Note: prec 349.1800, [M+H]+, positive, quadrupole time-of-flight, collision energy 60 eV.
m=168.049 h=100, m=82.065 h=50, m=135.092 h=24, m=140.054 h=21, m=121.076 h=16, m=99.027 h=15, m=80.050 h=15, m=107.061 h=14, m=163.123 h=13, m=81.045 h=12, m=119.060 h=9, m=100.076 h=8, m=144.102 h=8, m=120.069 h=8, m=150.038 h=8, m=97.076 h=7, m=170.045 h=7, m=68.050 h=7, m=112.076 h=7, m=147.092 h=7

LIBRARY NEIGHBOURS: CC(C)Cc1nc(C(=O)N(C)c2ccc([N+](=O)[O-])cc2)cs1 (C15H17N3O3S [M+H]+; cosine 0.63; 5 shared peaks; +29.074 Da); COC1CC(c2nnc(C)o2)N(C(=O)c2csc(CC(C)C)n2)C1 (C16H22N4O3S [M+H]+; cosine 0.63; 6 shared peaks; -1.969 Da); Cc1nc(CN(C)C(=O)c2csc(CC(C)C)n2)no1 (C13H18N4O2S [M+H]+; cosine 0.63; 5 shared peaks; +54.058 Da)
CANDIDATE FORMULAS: C10H23F3N6O4 (-1.6 ppm), C15H28N2O5S (+2.4 ppm), C18H25ClN4O (+3.0 ppm), C13H22F6N4 (-6.2 ppm), C21H21FN4 (-6.6 ppm); 51 CHNOPSFCl formulas within 10 ppm
FORMULA: C15H28N2O5S
PRECURSOR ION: C15H29N2O5S+
FRAGMENTS: 144.102 C7H14NO2+; 112.076 C6H10NO+; 100.076 C5H10NO+; 82.065 C5H8N+; 80.050 C5H6N+; 68.050 C4H6N+
SMILES: COC1CC(CO)N(C(=O)CS(=O)(=O)NC2CCC(C)CC2)C1
